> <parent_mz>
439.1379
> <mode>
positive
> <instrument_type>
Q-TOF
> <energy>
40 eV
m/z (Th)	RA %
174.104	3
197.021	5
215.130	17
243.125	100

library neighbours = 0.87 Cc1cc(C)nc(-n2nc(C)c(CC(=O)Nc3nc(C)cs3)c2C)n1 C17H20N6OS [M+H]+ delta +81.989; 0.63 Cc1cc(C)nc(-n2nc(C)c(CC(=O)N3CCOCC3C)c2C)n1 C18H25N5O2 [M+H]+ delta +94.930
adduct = [M+H]+
candidate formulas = C21H22N6OS2 (+2.2 ppm), C13H25ClF2N4O8 (-5.2 ppm), C22H19FN4O5 (-7.6 ppm), C11H23ClF3N8O3P (+8.0 ppm); 267 CHNOPSFCl formulas within 10 ppm
formula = C21H22N6OS2
smiles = c1(C)cc(C)nc(-n2nc(C)c(CC(=O)Nc3nc(-c4ccc(C)s4)cs3)c2C)n1
